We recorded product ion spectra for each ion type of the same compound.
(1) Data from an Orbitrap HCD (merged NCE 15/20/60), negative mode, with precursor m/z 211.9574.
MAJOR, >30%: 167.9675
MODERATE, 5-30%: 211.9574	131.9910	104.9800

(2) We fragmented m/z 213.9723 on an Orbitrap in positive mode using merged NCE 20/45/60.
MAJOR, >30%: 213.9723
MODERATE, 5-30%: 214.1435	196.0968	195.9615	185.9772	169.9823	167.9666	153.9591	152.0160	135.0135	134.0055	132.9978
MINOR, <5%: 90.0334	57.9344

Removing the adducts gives 212.9647 from 211.9574 as [M-H]-, 212.9650 from 213.9723 as [M+H]+.
Formula	C8H4ClNO2S
Fragments	from the [M-H]- precursor, 167.9675 C7H3ClNS-, 131.9910 C7H2NS-
Smiles	O=C(O)c1csc2ncc(Cl)cc12
